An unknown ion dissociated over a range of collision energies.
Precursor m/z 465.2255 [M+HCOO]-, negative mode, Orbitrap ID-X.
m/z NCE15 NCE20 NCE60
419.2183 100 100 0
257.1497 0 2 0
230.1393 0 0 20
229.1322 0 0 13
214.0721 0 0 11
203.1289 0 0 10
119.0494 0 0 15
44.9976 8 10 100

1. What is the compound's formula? C23H28N6O2
2. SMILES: COc1ccc(CCC(=O)Nc2cnn(-c3ncncc3N3CCC(C)CC3)c2)cc1
3. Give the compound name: 3-(4-METHOXYPHENYL)-N-{1-[5-(4-METHYLPIPERIDIN-1-YL)PYRIMIDIN-4-YL]-1H-PYRAZOL-4-YL}PROPANAMIDE
